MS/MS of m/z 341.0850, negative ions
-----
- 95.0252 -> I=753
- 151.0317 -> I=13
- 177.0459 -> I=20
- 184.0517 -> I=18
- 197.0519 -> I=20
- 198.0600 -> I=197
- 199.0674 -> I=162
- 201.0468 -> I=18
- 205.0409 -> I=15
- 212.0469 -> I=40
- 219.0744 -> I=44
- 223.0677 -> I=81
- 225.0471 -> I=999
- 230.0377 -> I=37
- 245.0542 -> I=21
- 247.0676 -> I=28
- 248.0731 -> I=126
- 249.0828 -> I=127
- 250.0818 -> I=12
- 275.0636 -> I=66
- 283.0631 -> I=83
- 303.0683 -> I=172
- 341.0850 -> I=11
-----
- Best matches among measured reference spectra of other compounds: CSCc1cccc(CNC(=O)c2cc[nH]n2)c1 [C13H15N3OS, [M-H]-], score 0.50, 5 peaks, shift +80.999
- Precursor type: [M-H]-
- What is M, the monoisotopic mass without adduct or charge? 342.0928
- Candidate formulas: C17H12F2N4O2 (-1.6 ppm), C16H16F2O6 (+2.3 ppm), C13H21Cl2FN2O3 (+2.8 ppm), C15H14N6O2S (+7.0 ppm); 98 CHNOPSFCl formulas within 10 ppm
- Neutral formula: C17H12F2N4O2
- Precursor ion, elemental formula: C17H11F2N4O2-
- What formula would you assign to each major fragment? 225.0471 C13H6FN2O-; 198.0600 C12H7FN2-; 95.0252 C4H3N2O-
- Structural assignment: O=C(Nc1ccc(F)cc1Nc1ccccc1F)c1ccc(=O)[nH]n1
- Instrument: Bruker timsTOF Pro 2
- Energy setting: 40 eV
- Collision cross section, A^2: 183.3
